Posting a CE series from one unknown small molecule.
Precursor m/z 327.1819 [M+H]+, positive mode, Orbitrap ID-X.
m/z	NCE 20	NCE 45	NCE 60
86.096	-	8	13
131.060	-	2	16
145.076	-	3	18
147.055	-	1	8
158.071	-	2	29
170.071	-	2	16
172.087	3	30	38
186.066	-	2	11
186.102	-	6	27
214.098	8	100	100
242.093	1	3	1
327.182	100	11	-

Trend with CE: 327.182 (C18H23N4O2+) dominant early, 214.098 (C12H12N3O+) dominant late.
fragments: 214.098 C12H12N3O+, 186.102 C11H12N3+, 186.066 C10H8N3O+, 172.087 C10H10N3+, 170.071 C10H8N3+, 158.071 C9H8N3+, 131.060 C8H7N2+, 86.096 C5H12N+
formula: C18H22N4O2
smiles: O=C(C1CN(c2cnc3ccccc3n2)CCO1)N1CCCCC1
